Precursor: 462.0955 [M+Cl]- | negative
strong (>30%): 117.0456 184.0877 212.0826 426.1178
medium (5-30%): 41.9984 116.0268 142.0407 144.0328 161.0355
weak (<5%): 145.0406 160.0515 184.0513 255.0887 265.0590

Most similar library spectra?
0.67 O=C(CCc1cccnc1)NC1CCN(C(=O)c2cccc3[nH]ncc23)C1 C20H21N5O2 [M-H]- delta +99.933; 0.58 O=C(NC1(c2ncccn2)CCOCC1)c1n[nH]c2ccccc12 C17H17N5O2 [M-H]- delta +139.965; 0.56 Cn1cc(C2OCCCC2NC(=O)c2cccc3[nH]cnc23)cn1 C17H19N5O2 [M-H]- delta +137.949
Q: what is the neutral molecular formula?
C21H16F3N5O2
Formula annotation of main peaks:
426.1178 C21H15F3N5O2-; 212.0826 C12H10N3O-; 184.0877 C11H10N3-; 117.0456 C7H5N2-; 41.9984 CNO-
Neutral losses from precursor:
ClH (hydrogen chloride) to 426.1178
Compound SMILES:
C(=O)(c1n[nH]c2ccccc12)N1CCCC1c1nc(-c2cccc(C(F)(F)F)c2)no1
So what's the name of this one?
3-(2-{3-[3-(TRIFLUOROMETHYL)PHENYL]-1,2,4-OXADIAZOL-5-YL}PYRROLIDINE-1-CARBONYL)-1H-INDAZOLE
Which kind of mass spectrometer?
Orbitrap ID-X, MSn scans merged into one pseudo-MS2
Energy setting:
stepped or merged NCE 15/20/40/60
